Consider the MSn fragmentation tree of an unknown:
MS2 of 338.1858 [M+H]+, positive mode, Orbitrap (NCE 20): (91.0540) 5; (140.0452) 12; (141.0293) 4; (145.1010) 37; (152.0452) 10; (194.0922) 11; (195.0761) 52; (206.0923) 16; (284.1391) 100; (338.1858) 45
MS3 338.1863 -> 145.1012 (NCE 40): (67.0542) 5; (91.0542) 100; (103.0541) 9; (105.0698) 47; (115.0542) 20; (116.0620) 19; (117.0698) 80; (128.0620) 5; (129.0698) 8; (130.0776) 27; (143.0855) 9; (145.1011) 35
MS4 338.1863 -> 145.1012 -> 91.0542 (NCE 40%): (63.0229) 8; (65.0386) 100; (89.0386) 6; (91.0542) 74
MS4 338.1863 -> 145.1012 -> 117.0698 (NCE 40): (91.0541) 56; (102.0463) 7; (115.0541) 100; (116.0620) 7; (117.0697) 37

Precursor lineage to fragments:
C20H24N3O2+ -(C9H11N3O2)-> C11H13+ -(C4H6)-> C7H7+
C20H24N3O2+ -(C9H11N3O2)-> C11H13+ -(C2H4)-> C9H9+
Suggest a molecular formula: C20H23N3O2. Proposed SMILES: O=C(c1cnc(OCC2CC2)cn1)N1CCCC1Cc1ccccc1.
